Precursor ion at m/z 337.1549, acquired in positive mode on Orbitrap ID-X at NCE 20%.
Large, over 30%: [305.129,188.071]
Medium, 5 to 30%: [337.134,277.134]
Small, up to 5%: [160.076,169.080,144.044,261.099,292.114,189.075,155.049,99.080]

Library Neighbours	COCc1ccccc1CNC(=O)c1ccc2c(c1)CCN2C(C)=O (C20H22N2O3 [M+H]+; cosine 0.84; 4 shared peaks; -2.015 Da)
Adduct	[M+H]+
Formula	C20H20N2O3
Neutral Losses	CH4O (methanol) to 305.129
Smiles	c1c(C(=O)OC)c2ccccc2n1CC(=O)Nc1cccc(C)c1C
